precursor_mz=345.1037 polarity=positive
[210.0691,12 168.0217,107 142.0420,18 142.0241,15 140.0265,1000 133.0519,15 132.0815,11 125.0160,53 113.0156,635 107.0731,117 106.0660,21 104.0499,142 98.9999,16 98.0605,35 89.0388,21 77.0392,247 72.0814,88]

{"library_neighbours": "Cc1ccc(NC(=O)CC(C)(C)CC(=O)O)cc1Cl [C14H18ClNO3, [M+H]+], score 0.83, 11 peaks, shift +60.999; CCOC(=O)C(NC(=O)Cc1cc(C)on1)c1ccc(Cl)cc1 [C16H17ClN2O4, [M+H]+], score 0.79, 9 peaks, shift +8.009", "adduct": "[M+H]+", "formula": "C15H21ClN2O3S", "groups": "amide, sulfonamide, benzene ring, pyrrolidine, aryl chloride", "name": "N-(2-chloro-5-methylphenyl)-4-(pyrrolidine-1-sulfonyl)butanamide", "smiles": "Cc1ccc(Cl)c(NC(=O)CCCS(=O)(=O)N2CCCC2)c1", "instrument": "Bruker timsTOF Pro 2", "collision_energy": "60 eV", "ccs": "178.6"}
